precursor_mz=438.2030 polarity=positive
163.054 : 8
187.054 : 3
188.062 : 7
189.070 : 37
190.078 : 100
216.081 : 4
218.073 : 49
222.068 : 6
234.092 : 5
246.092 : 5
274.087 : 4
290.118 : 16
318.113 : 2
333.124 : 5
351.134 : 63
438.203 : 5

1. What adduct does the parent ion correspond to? [M+H]+
2. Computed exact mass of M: 437.1951
3. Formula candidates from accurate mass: C16H29ClFN7O4 (+0.8 ppm), C24H27N3O5 (+1.5 ppm), C27H26F3NO (-2.1 ppm), C14H33F2N5O4S2 (+3.5 ppm); 73 CHNOPSFCl formulas within 5 ppm
4. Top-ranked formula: C24H27N3O5
5. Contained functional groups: amide, alcohol, tertiary amine, benzene ring, morpholine, alkyne
6. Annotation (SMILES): CC(O)C(NC(=O)c1ccc(C#Cc2ccc(CN3CCOCC3)cc2)cc1)C(=O)NO
7. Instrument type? Orbitrap ID-X, MSn scans merged into one pseudo-MS2
8. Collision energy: merged NCE 20/30/40/60
